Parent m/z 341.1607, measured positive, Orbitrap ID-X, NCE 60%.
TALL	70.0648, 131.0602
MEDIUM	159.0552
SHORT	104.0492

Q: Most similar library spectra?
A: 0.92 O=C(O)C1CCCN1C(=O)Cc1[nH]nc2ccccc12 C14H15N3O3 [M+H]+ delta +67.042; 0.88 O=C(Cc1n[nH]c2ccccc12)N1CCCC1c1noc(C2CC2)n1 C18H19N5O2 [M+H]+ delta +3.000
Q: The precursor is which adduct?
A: [M+H]+
Q: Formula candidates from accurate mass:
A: C18H20N4O3 (-0.3 ppm), C18H28O2S2 (+1.0 ppm), C10H24N6O5S (+1.6 ppm), C15H29FO3S2 (-2.3 ppm), C11H26ClN6O2P (-2.7 ppm); 25 CHNOPSFCl formulas within 5 ppm
Q: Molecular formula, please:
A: C18H20N4O3
Q: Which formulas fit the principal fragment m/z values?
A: 159.0552 C9H7N2O+, 131.0602 C8H7N2+, 104.0492 C7H6N+, 70.0648 C4H8N+
Q: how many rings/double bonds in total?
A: 11
Q: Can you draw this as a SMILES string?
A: n1(CC(=O)N2CCCC2C(=O)NC2CC2)c(=O)cnc2ccccc21
